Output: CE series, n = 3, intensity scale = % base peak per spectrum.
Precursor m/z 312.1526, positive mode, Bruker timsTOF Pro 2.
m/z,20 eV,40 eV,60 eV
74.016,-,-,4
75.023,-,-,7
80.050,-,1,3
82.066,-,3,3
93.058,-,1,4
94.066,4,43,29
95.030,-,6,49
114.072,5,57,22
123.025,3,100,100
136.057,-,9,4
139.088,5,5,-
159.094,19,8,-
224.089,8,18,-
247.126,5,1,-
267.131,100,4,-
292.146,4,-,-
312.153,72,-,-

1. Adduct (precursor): [M+H]+
2. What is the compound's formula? C15H19F2N3O2
3. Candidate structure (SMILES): CN(CC1CC(F)CN1CC(N)=O)C(=O)c1ccccc1F
4. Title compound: N-{[(2S,4S)-1-(carbamoylmethyl)-4-fluoropyrrolidin-2-yl]methyl}-2-fluoro-N-methylbenzamide
